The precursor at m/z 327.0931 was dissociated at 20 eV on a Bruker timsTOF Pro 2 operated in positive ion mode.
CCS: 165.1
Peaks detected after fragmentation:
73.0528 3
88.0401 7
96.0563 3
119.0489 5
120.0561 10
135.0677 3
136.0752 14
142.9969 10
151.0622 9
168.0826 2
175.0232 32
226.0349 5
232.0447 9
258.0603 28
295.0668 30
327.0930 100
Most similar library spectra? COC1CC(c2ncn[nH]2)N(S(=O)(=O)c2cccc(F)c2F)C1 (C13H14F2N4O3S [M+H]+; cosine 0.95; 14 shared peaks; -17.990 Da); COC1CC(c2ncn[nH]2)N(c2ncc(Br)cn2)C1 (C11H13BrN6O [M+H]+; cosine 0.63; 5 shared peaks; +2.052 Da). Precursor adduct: [M+H]+. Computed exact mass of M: 326.0849. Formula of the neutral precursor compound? C13H15FN4O3S. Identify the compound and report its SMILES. n1cn[nH]c1C1CC(OC)CN1S(=O)(=O)c1ccccc1F.
